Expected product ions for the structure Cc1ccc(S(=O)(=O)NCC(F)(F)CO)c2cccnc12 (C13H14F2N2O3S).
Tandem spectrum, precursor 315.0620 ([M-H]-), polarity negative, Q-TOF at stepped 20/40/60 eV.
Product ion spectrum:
mz 142.066 abund 56 <C10H8N-> / mz 157.077 abund 11 / mz 158.061 abund 7 / mz 190.034 abund 4 / mz 206.028 abund 45 <C10H8NO2S-> / mz 221.040 abund 15 / mz 295.056 abund 33 <C13H12FN2O3S-> / mz 315.063 abund 100 <C13H13F2N2O3S->
Ion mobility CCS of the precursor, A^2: 165.6
